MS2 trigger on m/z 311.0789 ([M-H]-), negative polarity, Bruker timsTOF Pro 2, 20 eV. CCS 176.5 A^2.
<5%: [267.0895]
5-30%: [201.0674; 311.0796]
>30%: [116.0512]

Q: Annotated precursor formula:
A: C15H11N4O4-
Q: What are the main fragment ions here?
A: 267.0895 C14H11N4O2-, 201.0674 C11H9N2O2-
Q: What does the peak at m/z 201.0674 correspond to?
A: C11H9N2O2-
Q: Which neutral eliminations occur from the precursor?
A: CO2 (carbon dioxide) to 267.0895
Q: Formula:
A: C15H12N4O4
Q: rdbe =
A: 12
Q: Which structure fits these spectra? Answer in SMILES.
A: n1occc1NC(=O)c1cc(C(=O)OC)nn1-c1ccccc1
